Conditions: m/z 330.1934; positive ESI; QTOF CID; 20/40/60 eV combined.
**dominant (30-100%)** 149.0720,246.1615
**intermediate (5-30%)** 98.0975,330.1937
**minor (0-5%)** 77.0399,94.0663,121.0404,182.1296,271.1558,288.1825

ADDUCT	[M+H]+
FORMULA	C17H23N5O2
NAME	3-[2-(5-methyl-1,2,4-oxadiazol-3-yl)azepane-1-carbonyl]-4,5,6,7-tetrahydro-2H-indazole
SMILES	Cc1nc(C2CCCCCN2C(=O)c2[nH]nc3c2CCCC3)no1
